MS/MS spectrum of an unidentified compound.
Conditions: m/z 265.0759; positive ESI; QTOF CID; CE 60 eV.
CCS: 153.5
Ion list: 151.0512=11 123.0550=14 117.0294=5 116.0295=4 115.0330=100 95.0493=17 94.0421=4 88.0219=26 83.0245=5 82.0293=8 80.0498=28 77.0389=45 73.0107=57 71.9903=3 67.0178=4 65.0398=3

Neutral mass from [M+H]+: 265.0759 - 1.0073 = 264.0686 Da.
Filtering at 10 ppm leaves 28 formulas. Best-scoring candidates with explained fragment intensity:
C11H12N4O2S +2.0 ppm, 98%
C8H13FN4O3S -2.3 ppm, 100%
C9H17N2O3PS -4.3 ppm, 100%
C10H17ClN2O2S -4.9 ppm, 98%
C6H13ClN8S +5.2 ppm, 93%
Candidate C11H12N4O2S preferred (+2.0 ppm, RDBE 8); candidates such as C8H13FN4O3S achieve the same coverage only with more heteroatom kinds.
Key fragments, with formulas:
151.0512 C7H7N2O2+, loss of C4H6N2S
123.0550 C6H7N2O+, loss of C5H6N2OS
115.0330 C4H7N2S+, loss of C7H6N2O2
The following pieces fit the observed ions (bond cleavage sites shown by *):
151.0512 *C(=O)c1c(C)c(C)n[nH]c1=O
123.0550 *c1c(C)c(C)n[nH]c1=O
115.0330 *Nc1ncc(C)s1
Identified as Cc1cnc(NC(=O)c2c(C)c(C)n[nH]c2=O)s1 (molecular formula C11H12N4O2S).
